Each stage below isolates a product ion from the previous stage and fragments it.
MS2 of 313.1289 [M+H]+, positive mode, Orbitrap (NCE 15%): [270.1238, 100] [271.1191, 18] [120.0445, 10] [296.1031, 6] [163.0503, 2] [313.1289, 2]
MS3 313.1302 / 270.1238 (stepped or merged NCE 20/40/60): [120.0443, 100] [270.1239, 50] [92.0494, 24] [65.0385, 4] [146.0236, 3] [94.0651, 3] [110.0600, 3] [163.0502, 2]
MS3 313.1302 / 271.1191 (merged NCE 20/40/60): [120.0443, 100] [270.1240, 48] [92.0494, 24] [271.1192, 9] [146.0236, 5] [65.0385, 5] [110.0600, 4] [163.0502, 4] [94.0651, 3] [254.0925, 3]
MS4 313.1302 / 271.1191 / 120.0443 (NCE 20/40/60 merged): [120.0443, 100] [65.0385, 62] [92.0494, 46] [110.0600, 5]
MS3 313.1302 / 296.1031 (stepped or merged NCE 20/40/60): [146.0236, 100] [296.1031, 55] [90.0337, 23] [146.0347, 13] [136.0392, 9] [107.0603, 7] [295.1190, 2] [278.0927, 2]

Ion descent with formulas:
C16H17N4O3+, minus CHNO gives C15H16N3O2+
C16H17N4O3+, minus C2H2O gives C14H15N4O2+, minus C7H9N3O gives C7H6NO+
C16H17N4O3+, minus H3N gives C16H14N3O3+
1. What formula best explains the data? C16H16N4O3
2. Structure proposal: CC(=O)Nc1ccc(NC(=O)c2ccc(NC(N)=O)cc2)cc1
